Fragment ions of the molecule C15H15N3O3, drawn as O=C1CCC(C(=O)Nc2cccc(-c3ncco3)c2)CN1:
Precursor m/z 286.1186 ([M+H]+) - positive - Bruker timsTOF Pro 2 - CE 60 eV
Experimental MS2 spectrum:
above 30% of base peak at m/z 161.072 [C9H9N2O+], 144.046 [C9H6NO+], 132.069 [C8H8N2+], 116.051 [C8H6N+], 106.066 [C7H8N+].
5-30% at m/z 159.055 [C9H7N2O+], 89.039.
CCS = 158.2
